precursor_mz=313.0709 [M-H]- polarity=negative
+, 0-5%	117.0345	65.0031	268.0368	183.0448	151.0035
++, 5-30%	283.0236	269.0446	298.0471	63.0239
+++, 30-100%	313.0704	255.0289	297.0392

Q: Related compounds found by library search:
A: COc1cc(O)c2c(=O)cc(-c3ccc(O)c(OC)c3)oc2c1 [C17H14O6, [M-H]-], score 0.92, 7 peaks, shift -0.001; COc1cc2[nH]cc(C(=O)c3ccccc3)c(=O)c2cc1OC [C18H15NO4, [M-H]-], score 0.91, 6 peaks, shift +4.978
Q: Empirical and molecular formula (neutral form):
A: C17H14O6
Q: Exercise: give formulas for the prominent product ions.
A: 298.0471 C16H10O6-; 297.0392 C16H9O6-; 283.0236 C15H7O6-; 269.0446 C15H9O5-; 268.0368 C15H8O5-; 255.0289 C14H7O5-; 117.0345 C8H5O-
Q: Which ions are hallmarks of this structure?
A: 151.0035 = flavonoid A-ring RDA ion (1,3A-)
Q: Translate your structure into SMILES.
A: COc1ccc(-c2cc(=O)c3c(O)cc(O)cc3o2)cc1OC
Q: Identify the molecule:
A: 4'-METHYLCHRYSOERIOL
Q: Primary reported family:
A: Asteraceae
Q: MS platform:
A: Orbitrap ID-X, MSn scans merged into one pseudo-MS2
Q: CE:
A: merged NCE 20/40/45/60
